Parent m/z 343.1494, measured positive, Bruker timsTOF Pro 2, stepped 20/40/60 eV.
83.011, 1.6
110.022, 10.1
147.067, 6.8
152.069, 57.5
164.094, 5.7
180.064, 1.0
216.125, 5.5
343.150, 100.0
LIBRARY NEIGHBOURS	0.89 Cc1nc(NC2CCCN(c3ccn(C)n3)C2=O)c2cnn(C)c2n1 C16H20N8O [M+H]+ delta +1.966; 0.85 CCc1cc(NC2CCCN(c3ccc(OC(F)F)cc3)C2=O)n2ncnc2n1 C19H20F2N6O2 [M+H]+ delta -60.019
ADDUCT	[M+H]+
NEUTRAL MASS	342.1416
FORMULA	C14H17F3N6O
PRECURSOR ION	C14H18F3N6O+
FRAGMENTS	152.069 C6H9F3N+; 110.022 C3H3F3N+
RDBE	8
GROUPS	lactam; pyrazole; pyrimidine; trifluoromethyl
SMILES	c1(C)nc(NC2CCCN(CC(F)(F)F)C2=O)c2cnn(C)c2n1
